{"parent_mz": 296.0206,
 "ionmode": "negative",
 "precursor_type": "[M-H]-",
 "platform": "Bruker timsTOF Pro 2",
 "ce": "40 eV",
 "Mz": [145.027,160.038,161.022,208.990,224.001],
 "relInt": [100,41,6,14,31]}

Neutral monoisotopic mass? 297.0283. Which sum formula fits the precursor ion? C10H9F3NO4S-. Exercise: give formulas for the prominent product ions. 224.001 C7H5F3NO2S-; 208.990 C7H4F3O2S-; 145.027 C7H4F3-. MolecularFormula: C10H10F3NO4S. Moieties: carboxylic acid; sulfonamide; benzene ring; trifluoromethyl. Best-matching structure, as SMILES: CC(NS(=O)(=O)c1cccc(C(F)(F)F)c1)C(=O)O.
